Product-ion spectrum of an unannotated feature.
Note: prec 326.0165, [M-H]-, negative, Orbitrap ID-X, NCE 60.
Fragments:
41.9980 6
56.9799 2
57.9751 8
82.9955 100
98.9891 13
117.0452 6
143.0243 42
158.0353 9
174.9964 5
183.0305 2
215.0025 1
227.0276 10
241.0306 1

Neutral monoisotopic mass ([M-H]-): 326.0165 + 1.0073 = 327.0238 Da
Considering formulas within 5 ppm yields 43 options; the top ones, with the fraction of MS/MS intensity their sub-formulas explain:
C11H7F2N5O3S 0.0 ppm, 99%
C12H11FN3O3PS -1.5 ppm, 99%
C13H11ClFN3O2S -2.1 ppm, 99%
C14H9N5OS2 -3.3 ppm, 100%
C8H8F3N5O4S -3.5 ppm, 99%
C14H9N5OS2 explains the most fragment signal, so it is taken as the formula (-3.3 ppm, 13 rings plus double bonds).
Candidate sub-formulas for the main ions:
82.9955 C4H3S-, loss of C10H5N5OS
41.9980 CNO-, loss of C13H8N4S2; cyanate
Each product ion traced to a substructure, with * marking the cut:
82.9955 *c1cccs1
All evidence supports C14H9N5OS2 with the connectivity O=C(Nc1ccc(-c2nn3cnnc3s2)cc1)c1cccs1.
Be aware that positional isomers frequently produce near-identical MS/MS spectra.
